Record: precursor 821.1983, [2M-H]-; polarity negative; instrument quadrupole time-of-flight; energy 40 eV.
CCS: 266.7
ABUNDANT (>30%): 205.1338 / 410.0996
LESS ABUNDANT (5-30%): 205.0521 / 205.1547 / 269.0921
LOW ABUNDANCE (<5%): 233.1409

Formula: C16H21N5O4S2
Precursor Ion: C32H41N10O8S4-
Smiles: C#CCCC1(CCNC(=O)C2CCCN2S(=O)(=O)c2sc(=O)[nH]c2C)N=N1
